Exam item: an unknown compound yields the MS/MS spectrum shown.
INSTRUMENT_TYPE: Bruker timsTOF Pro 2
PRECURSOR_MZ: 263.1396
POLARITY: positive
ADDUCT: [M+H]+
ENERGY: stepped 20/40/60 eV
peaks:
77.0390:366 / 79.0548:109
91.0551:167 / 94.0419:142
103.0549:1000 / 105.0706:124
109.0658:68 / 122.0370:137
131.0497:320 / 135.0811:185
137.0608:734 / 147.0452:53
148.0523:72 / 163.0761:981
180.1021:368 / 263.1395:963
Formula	C14H18N2O3
Smiles	C=CCNC(=O)NC1COc2c(cccc2OC)C1
Name	1-(8-methoxy-3,4-dihydro-2H-1-benzopyran-3-yl)-3-(prop-2-en-1-yl)urea
